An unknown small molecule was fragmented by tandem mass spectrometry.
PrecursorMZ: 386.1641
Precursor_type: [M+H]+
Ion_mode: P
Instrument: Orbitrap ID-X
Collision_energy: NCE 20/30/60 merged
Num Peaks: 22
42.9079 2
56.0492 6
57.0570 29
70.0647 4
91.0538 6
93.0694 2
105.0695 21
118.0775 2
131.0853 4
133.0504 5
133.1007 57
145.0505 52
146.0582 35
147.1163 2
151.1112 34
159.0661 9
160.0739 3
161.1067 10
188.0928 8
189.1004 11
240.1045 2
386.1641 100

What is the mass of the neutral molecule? 385.1572
Precursor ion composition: C19H24N5O2S+
Fragment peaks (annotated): 189.1004 C9H11N5+, 146.0582 C7H6N4+, 145.0505 C7H5N4+, 133.1007 C10H13+, 57.0570 C3H7N+
Looking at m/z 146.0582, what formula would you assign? C7H6N4+
MolecularFormula: C19H23N5O2S
Calculate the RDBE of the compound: 11
Molecular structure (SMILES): Cc1cc(C)c(C)c(S(=O)(=O)N(C)C2CN(c3nccnc3C#N)C2)c1C
